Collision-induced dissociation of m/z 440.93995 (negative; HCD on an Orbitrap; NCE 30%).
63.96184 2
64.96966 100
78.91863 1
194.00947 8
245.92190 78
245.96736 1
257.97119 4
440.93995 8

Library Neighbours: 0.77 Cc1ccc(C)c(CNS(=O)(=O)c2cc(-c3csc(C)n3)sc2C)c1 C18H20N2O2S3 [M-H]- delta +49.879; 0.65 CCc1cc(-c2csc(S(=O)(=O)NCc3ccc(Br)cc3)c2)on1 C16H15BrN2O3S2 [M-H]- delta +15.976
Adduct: [M-H]-
Formula: C16H15BrN2O2S3
Fragments: 245.92190 C7H5BrNO2S-; 194.00947 C9H8NS2-; 64.96966 HO2S-
Smiles: Cc1nc(-c2cc(S(=O)(=O)NCc3ccc(Br)cc3)c(C)s2)cs1
Name: N-[(4-bromophenyl)methyl]-2-methyl-5-(2-methyl-1,3-thiazol-4-yl)thiophene-3-sulfonamide
